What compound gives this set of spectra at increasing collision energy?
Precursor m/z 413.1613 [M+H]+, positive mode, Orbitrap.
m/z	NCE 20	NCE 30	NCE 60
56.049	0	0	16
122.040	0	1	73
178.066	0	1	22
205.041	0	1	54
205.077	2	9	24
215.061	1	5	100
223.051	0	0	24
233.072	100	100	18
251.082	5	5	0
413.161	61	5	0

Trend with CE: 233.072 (C12H10FN2O2+) dominant early, 215.061 (C12H8FN2O+) dominant late.
Base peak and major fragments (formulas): 233.072 C12H10FN2O2+, 215.061 C12H8FN2O+, 205.077 C11H10FN2O+, 205.041 C10H6FN2O2+, 56.049 C3H6N+. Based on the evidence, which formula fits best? C21H21FN4O4. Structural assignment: O=C(c1ccco1)N1CCN(C(=O)c2nn(-c3ccc(F)cc3)cc2OCC)CC1.
